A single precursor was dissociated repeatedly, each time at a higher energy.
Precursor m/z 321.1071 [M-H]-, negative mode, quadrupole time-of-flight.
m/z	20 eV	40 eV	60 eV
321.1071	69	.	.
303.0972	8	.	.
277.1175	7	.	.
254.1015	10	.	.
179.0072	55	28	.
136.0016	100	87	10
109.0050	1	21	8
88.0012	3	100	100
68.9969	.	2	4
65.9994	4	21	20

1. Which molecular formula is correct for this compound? C13H17F3N2O4
2. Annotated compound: (3S)-5-methyl-3-({[5-(trifluoromethyl)-1,3-oxazol-4-yl]formamido}methyl)hexanoic acid
3. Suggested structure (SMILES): CC(C)CC(CNC(=O)c1ncoc1C(F)(F)F)CC(=O)O
